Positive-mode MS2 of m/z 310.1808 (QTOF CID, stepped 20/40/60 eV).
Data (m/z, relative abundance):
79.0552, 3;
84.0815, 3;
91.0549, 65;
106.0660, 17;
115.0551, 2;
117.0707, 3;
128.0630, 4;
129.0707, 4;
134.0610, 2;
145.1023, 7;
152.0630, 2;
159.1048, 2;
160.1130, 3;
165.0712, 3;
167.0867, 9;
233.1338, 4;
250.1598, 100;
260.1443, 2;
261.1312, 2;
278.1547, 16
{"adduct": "[M+H]+", "formula": "C20H23NO2", "rdbe": "10", "smiles": "c1ccccc1C1(CNC(=O)C(OC)c2ccccc2)CCC1"}
